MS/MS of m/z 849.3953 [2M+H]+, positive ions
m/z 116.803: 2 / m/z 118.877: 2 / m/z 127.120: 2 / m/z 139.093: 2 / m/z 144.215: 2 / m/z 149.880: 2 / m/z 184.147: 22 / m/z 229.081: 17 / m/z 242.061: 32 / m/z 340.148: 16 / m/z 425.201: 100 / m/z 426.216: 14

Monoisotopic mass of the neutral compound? 424.1933
Suggest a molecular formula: C23H28N4O2S
Structural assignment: c1cc(Sc2ncccc2C(=O)N2CCN(CC(=O)NC3CC3)CC2)c(C)cc1C
Instrument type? Bruker timsTOF Pro 2
CE: 20/40/60 eV combined
Collision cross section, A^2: 287.1
